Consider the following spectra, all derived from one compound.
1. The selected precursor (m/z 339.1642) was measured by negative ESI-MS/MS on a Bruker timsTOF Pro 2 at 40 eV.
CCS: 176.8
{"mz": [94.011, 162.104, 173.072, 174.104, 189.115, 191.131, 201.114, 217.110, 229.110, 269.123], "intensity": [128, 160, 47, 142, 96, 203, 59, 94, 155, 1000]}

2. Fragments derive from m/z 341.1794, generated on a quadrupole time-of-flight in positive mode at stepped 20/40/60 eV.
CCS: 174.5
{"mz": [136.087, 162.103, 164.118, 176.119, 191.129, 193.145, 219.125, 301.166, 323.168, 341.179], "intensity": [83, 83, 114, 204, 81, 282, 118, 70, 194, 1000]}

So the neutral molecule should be 340.1715 from 339.1642 as [M-H]-, 340.1721 from 341.1794 as [M+H]+.
Formula: C16H22F2N4O2. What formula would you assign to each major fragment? from the [M+H]+ precursor, 323.168 C16H21F2N4O+; 193.145 C10H17N4+; 176.119 C10H14N3+; 164.118 C9H14N3+; 162.103 C9H12N3+. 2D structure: O=C(N1CCCC(c2n[nH]c(C3CC3)n2)C1)C(F)(F)C1(O)CCC1. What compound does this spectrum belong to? 1-[3-(5-cyclopropyl-1H-1,2,4-triazol-3-yl)piperidin-1-yl]-2,2-difluoro-2-(1-hydroxycyclobutyl)ethan-1-one.
